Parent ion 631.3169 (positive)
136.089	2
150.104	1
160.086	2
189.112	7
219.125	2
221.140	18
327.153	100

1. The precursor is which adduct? [2M+Na]+
2. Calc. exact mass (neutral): 304.1648
3. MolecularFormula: C14H20N6O2
4. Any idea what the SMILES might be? COC1CC(c2nc(C3CC3)n[nH]2)N(Cc2noc(C)n2)C1
5. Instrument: Bruker timsTOF Pro 2
6. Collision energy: 20/40/60 eV combined
7. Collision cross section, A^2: 235.5
